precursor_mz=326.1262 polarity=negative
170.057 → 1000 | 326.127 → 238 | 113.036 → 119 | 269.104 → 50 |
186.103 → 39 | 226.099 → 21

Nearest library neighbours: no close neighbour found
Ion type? [M-H]-
Exact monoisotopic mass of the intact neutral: 327.1331
Formula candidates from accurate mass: C16H17N5O3 (+1.0 ppm), C15H22ClN3O3 (-4.6 ppm), C14H14FN9 (-6.6 ppm), C12H23ClFN3O4 (-8.1 ppm), C13H21N5O3S (-9.3 ppm); 41 CHNOPSFCl formulas within 10 ppm
Write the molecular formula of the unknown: C16H17N5O3
Major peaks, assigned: 269.104 C14H13N4O2-; 186.103 C11H12N3-; 170.057 C6H8N3O3-; 113.036 C4H5N2O2-
What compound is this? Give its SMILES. CN(Cc1cc(-c2ccccc2)[nH]n1)C(=O)CN1C(=O)CNC1=O
Instrument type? Bruker timsTOF Pro 2
Energy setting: 20 eV
Collision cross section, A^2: 177.9
